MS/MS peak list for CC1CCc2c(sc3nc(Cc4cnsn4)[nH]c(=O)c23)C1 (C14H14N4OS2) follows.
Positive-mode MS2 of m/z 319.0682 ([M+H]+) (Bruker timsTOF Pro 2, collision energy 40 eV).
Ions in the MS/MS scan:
319.0686 999 C14H15N4OS2+
194.0640 516
260.0861 303
152.0172 230
193.0802 216 C10H13N2S+
302.0439 163 C14H12N3OS2+
277.0221 124 C11H9N4OS2+
233.0748 108 C12H13N2OS+
99.0019 101 C3H3N2S+
263.0063 67 C10H7N4OS2+
178.0246 67
126.0129 65
301.0579 50 C14H13N4S2+
274.0475 46
132.0818 45
276.0628 41
166.0692 40
149.0428 37
259.0778 31
133.0886 30
Ion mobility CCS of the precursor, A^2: 171.4
